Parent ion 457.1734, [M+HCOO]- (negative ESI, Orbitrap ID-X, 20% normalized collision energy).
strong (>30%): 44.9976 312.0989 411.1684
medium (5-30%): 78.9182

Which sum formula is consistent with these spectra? C21H24N4O5
Determine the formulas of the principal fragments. 411.1684 C21H23N4O5-, 312.0989 C16H14N3O4-
Write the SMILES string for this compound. CCC(C)NC(=O)Cn1cccc(-c2nc(-c3ccc(OC)c(OC)c3)no2)c1=O
State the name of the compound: N-(BUTAN-2-YL)-2-{3-[3-(3,4-DIMETHOXYPHENYL)-1,2,4-OXADIAZOL-5-YL]-2-OXO-1,2-DIHYDROPYRIDIN-1-YL}ACETAMIDE
